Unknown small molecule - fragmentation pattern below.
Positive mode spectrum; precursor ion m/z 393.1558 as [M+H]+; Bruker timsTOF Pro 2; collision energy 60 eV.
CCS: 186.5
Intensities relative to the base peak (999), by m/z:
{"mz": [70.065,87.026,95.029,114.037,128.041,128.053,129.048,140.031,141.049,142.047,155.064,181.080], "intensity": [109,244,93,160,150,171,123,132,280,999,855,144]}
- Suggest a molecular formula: C19H22F2N4OS
- Anyone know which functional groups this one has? lactam, tertiary amine, aniline nitrogen, benzene ring, piperazine, thiazole, aryl fluoride
- Any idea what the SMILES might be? Cc1nc(N2CCN(C3CCN(c4c(F)cccc4F)C3=O)CC2)sc1C
